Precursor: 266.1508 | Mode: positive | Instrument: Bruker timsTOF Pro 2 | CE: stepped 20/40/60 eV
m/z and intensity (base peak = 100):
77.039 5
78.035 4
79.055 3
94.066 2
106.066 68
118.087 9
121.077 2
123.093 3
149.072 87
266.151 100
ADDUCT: [M+H]+
NEUTRAL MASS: 265.1426
CANDIDATE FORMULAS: C10H20FN3O4 (-1.0 ppm), C13H19N3O3 (+3.3 ppm), C11H21F2N3S (+4.1 ppm), C11H16FN7 (-6.0 ppm), C8H20ClN7O (+6.6 ppm); 11 CHNOPSFCl formulas within 10 ppm
FORMULA: C13H19N3O3
PRECURSOR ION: C13H20N3O3+
FRAGMENTS: 149.072 C8H9N2O+; 118.087 C5H12NO2+; 106.066 C7H8N+; 78.035 C5H4N+; 77.039 C6H5+
SMILES: Cc1ncccc1CNC(=O)NCC1COCCO1
NAME: 1-[(1,4-dioxan-2-yl)methyl]-3-[(2-methylpyridin-3-yl)methyl]urea
